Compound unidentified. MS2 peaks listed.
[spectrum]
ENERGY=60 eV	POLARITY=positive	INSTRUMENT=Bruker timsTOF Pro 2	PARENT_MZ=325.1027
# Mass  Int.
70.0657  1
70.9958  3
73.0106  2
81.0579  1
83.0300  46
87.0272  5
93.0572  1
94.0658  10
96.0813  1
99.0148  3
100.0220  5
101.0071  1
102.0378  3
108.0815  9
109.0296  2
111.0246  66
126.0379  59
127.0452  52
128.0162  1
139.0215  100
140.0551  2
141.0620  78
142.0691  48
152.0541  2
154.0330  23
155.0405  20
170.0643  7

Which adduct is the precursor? [M+H]+
Formula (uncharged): C15H17FN2O3S
Which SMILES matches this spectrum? CC(C)c1nc(C(CO)NC(=O)c2ccc(O)c(F)c2)cs1
